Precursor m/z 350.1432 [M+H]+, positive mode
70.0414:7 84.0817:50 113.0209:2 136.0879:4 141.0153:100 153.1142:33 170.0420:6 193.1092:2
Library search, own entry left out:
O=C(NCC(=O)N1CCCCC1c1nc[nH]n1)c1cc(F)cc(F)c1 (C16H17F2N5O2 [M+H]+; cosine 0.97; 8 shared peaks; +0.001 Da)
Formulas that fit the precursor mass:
C16H17F2N5O2 (+2.6 ppm), C21H20ClN3 (+3.9 ppm), C13H24ClN5O2S (+5.7 ppm), C11H17F6N5O (+6.3 ppm); 62 CHNOPSFCl formulas within 10 ppm
Molecular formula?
C16H17F2N5O2
What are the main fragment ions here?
170.0420 C8H6F2NO+; 141.0153 C7H3F2O+; 84.0817 C5H10N+; 70.0414 C2H4N3+
Can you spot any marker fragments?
84.0817 = tetrahydropyridinium (piperidine type)
Compute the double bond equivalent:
10
Enter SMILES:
O=C(NCC(=O)N1CCCCC1c1nc[nH]n1)c1ccc(F)cc1F
Which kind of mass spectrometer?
Bruker timsTOF Pro 2
Which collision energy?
40 eV
Collision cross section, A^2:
178.2
